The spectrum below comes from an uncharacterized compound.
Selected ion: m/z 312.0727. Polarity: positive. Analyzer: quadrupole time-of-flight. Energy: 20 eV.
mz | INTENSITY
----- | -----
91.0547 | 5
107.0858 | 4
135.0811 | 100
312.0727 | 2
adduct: [M+H]+
formula: C14H17NO3S2
smiles: CCOc1ccccc1CS(=O)(=O)Cc1csc(C)n1
